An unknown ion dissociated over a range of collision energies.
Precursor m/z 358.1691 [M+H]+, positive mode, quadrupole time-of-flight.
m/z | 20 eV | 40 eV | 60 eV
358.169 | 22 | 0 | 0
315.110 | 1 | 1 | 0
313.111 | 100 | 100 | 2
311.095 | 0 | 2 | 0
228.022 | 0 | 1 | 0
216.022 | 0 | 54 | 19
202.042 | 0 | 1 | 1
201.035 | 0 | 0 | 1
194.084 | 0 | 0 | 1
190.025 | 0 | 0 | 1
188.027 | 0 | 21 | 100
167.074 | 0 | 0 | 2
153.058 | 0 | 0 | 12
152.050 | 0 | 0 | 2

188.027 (C11H7ClN+) becomes the base peak at high energy, while 313.111 (C18H18ClN2O+) holds that role at low energy.
- Assigned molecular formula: C20H24ClN3O
- SMILES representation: CN(C)CC1CCCCN1C(=O)c1cc(-c2ccccn2)ccc1Cl
